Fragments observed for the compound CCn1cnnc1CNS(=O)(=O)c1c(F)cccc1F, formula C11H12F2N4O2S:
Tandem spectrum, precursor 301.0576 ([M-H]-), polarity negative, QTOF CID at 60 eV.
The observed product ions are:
MAJOR: 93.0150
MODERATE: 73.0083; 113.0206
MINOR: 95.0303; 73.0114
CCS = 161.6
